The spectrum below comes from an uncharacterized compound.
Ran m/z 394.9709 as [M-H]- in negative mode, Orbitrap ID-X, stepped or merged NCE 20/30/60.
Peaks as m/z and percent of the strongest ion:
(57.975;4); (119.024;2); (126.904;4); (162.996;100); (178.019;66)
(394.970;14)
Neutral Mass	395.9793
Precursor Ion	C15H12IN2OS-
Fragments	178.019 C8H6N2OS-; 162.996 C7H3N2OS-; 126.904 I-
Diagnostic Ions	126.904 = iodide
Formula	C15H13IN2OS
Rdbe	10
Groups	methoxy, thioether, benzene ring, imidazole
Smiles	COc1ccc2nc(SCc3cccc(I)c3)[nH]c2c1
Name	2-{[(3-IODOPHENYL)METHYL]SULFANYL}-5-METHOXY-1H-1,3-BENZODIAZOLE
